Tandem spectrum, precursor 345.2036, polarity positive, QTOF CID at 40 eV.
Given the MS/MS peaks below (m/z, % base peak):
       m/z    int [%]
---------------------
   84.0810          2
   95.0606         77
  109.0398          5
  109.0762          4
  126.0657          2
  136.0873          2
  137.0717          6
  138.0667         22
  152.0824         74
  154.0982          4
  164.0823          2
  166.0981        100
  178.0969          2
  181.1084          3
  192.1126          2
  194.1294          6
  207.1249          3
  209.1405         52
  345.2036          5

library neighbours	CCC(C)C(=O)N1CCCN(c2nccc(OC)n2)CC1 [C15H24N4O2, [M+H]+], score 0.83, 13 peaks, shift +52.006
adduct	[M+H]+
formula	C17H24N6O2
fragments	209.1405 C10H17N4O+; 194.1294 C10H16N3O+; 166.0981 C8H12N3O+; 152.0824 C7H10N3O+; 138.0667 C6H8N3O+; 137.0717 C7H9N2O+; 109.0398 C5H5N2O+; 95.0606 C5H7N2+
rdbe	9
smiles	COc1ccnc(N2CCCN(C(=O)CCc3cnn(C)c3)CC2)n1
